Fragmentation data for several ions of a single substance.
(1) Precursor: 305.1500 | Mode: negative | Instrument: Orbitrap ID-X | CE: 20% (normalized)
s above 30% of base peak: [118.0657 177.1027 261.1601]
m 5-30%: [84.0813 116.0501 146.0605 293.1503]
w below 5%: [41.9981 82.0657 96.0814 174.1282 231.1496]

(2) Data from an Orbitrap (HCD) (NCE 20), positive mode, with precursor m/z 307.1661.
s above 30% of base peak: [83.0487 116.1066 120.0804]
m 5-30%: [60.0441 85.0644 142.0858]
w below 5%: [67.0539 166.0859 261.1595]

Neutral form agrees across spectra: 306.1573 from 305.1500 as [M-H]-, 306.1588 from 307.1661 as [M+H]+.
- Candidate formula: C16H22N2O4
- Annotate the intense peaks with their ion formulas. from the [M+H]+ precursor, 142.0858 C7H12NO2+, 120.0804 C8H10N+, 116.1066 C6H14NO+, 85.0644 C5H9O+, 83.0487 C5H7O+
- Any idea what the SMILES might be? Cc1cccc(C(NC(=O)N(C)C2CCOCC2)C(=O)O)c1
